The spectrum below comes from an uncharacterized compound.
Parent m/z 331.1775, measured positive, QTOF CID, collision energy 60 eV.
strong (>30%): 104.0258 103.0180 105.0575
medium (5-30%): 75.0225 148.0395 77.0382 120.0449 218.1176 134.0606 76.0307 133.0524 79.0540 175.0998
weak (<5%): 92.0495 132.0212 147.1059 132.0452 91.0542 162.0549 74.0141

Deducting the [M+H]+ adduct from the precursor gives 331.1775 - 1.0073 = 330.1702 Da.
Formula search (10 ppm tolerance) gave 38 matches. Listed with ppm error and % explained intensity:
C10H22N10OS +1.1 ppm, 100%
C17H22N4O3 +3.1 ppm, 100%
C11H23N8O2P +6.3 ppm, 100%
C10H19FN10O2 +7.8 ppm, 100%
C14H24ClFN6 -9.9 ppm, 100%
Rather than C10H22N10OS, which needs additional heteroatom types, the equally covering C17H22N4O3 is selected (+3.1 ppm, RDBE 9).
Consistent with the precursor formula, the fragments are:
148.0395 C8H6NO2+, loss of C9H17N3O
105.0575 C7H7N+, loss of C10H16N3O3
103.0180 C7H3O+, loss of C10H20N4O2
77.0382 C6H5+, loss of C11H18N4O3; phenyl
75.0225 C6H3+, loss of C11H20N4O3
Which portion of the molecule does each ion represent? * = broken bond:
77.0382 *c1ccc(*)cc1
75.0225 *c1ccc(*)cc1
Result: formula C17H22N4O3, SMILES c1(CCNC(=O)c2ccc(C(=O)NCC(C)(C)C)cc2)ncon1
